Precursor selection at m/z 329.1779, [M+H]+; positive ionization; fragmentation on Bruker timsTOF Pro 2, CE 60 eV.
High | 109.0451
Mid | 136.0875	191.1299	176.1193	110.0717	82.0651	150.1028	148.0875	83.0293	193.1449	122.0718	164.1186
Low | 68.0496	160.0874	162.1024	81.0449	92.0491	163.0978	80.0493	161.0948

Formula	C18H21FN4O
Smiles	n1c(C2CCN(C(=O)Cc3ccccc3F)CC2)n[nH]c1C1CC1
